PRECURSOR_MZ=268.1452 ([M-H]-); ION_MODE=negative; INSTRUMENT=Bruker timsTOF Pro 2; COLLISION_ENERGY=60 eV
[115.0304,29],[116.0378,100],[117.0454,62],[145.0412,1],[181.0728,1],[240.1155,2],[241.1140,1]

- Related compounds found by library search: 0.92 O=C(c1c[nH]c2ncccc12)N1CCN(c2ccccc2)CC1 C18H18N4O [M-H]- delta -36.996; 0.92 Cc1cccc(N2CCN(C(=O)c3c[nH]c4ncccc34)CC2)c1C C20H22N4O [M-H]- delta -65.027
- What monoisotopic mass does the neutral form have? 269.1528
- MolecularFormula: C16H19N3O
- Assign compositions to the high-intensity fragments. 117.0454 C7H5N2-; 116.0378 C7H4N2-; 115.0304 C7H3N2-
- How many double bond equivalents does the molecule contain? 9
- Annotation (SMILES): C12(CCC1)CC(C)N(C(=O)c1cccc3[nH]cnc13)C2
- So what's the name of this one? 4-{7-methyl-6-azaspiro[3.4]octane-6-carbonyl}-1H-1,3-benzodiazole
